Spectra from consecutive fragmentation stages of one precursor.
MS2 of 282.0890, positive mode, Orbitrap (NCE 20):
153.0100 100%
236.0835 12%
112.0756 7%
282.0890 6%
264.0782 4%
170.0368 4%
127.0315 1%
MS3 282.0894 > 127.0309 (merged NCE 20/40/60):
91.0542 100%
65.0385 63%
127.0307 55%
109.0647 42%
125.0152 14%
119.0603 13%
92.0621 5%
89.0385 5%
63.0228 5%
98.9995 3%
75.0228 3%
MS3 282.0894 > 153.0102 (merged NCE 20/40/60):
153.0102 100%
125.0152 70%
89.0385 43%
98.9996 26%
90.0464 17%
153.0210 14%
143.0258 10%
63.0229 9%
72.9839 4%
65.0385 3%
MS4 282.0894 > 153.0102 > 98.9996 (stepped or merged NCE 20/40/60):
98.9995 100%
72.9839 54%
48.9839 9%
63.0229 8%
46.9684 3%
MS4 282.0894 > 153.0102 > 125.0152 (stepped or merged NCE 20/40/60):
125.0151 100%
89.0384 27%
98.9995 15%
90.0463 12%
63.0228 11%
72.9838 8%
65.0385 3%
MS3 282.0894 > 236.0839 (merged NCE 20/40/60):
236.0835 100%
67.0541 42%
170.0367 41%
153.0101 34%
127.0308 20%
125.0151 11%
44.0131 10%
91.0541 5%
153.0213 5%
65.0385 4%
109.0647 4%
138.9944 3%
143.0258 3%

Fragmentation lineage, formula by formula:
C14H17ClNO3+ -(C7H9NO3)-> C7H8Cl+
C14H17ClNO3+ -(C6H11NO2)-> C8H6ClO+ -(C3H2O)-> C5H4Cl+
C14H17ClNO3+ -(C6H11NO2)-> C8H6ClO+ -(CO)-> C7H6Cl+
C14H17ClNO3+ -(CH2O2)-> C13H15ClNO+
State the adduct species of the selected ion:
[M+H]+
Elemental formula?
C14H16ClNO3
Suggested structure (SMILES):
Cc1ccc(C(=O)NC2CCC(C(=O)O)C2)cc1Cl
